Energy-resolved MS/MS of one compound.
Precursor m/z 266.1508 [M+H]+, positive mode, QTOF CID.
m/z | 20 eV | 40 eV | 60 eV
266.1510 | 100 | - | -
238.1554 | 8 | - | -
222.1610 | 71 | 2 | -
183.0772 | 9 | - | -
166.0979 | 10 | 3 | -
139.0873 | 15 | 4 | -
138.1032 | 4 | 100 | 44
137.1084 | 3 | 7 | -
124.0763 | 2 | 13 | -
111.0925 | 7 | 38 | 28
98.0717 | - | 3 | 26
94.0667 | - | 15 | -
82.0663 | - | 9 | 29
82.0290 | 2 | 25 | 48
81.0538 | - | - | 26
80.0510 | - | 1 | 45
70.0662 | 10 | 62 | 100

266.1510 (C13H20N3O3+) dominates at low energy and 70.0662 (C4H8N+) at high energy.
1. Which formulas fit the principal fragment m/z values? 222.1610 C12H20N3O+, 166.0979 C8H12N3O+, 139.0873 C7H11N2O+, 138.1032 C7H12N3+, 124.0763 C7H10NO+, 111.0925 C6H11N2+, 94.0667 C6H8N+, 82.0663 C5H8N+
2. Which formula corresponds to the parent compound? C13H19N3O3
3. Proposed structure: CC(C)(C)c1nn(C2CCN(C3CC3)C2=O)c(=O)o1
